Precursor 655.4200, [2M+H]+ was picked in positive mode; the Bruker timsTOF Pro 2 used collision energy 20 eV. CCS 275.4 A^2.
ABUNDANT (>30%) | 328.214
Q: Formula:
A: C18H25N5O
